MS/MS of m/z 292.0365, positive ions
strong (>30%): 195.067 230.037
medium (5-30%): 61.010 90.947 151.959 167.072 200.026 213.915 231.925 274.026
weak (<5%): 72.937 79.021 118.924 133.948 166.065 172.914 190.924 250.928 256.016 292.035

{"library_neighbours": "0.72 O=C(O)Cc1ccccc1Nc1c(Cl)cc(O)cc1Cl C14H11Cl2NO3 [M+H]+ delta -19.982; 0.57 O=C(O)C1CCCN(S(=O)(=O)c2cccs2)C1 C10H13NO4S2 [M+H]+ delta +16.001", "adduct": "[M+H]+", "candidate_formulas": "C14H10ClNO4 (-2.1 ppm), C8H10F4NO4P (+3.0 ppm), C7H7ClFN7O3 (+3.2 ppm), C13H7F2N3OS (+4.9 ppm); 28 CHNOPSFCl formulas within 5 ppm", "formula": "C14H10ClNO4", "fragments": "230.037 C13H9ClNO+, 200.026 C12H7ClN+, 195.067 C13H9NO+", "class": "Benzenoids > Benzene and substituted derivatives > Benzoic acids and derivatives", "smiles": "O=C(O)c1ccccc1Nc1cc(Cl)ccc1C(=O)O", "name": "Lobenzarit", "instrument": "Orbitrap ID-X", "collision_energy": "merged NCE 15/20/60"}
